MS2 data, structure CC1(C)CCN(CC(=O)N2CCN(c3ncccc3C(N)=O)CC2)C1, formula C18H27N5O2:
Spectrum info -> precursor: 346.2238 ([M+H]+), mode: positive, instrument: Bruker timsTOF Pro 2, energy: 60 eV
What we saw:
strong (>30%): 112.1125 120.0814
medium (5-30%): 70.0655 148.0762
weak (<5%): 83.0856 90.0469 91.0543 107.0493 118.0411
